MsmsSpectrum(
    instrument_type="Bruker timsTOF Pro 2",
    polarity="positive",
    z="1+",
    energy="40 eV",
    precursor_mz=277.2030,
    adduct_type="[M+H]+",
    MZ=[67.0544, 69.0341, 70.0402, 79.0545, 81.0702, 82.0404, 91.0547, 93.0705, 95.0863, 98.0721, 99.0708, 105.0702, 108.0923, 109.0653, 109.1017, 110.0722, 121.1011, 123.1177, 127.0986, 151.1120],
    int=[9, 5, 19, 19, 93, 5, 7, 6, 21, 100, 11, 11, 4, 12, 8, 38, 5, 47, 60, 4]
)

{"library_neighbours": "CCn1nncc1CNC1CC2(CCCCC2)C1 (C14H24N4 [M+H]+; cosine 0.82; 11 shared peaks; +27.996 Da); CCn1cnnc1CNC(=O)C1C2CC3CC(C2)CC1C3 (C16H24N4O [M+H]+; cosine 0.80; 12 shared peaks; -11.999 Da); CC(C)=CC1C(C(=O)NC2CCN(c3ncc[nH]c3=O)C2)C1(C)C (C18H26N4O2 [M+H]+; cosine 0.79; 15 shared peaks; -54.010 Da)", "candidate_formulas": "C15H24N4O (+2.6 ppm), C13H29N2O2P (-3.4 ppm), C14H29ClN2O (-4.0 ppm); 8 CHNOPSFCl formulas within 10 ppm", "formula": "C15H24N4O", "fragments": "127.0986 C5H11N4+, 123.1177 C9H15+, 110.0722 C5H8N3+, 98.0721 C4H8N3+, 81.0702 C6H9+", "groups": "amide", "smiles": "CCn1cnnc1CNC(=O)C1C(C=C(C)C)C1(C)C"}
